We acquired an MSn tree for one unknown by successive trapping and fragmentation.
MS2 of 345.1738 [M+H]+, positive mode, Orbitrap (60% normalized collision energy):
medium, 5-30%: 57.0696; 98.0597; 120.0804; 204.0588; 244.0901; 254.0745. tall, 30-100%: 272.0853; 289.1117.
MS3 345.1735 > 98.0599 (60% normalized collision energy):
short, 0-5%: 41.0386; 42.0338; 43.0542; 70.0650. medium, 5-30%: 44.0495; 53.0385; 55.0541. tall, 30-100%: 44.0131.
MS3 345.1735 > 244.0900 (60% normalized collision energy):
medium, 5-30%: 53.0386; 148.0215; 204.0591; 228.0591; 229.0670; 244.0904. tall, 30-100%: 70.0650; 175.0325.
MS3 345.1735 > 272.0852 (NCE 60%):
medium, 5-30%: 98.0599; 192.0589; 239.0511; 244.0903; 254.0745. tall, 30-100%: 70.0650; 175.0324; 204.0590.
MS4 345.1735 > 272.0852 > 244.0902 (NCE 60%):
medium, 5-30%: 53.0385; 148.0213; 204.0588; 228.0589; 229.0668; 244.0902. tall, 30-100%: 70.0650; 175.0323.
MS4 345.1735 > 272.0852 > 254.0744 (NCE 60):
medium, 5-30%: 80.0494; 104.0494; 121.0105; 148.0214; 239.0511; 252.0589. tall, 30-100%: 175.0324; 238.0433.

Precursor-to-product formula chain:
C18H25N4OS+ -(C13H17N3S)-> C5H8NO+
C18H25N4OS+ -(C5H11NO)-> C13H14N3S+
C18H25N4OS+ -(C4H11N)-> C14H14N3OS+ -(CO)-> C13H14N3S+
C18H25N4OS+ -(C4H11N)-> C14H14N3OS+ -(H2O)-> C14H12N3S+
Which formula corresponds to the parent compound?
C18H24N4OS
Annotation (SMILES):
CC(C)(C)NC(=O)C1CCN(c2ncnc3sc4c(c23)CCC4)C1
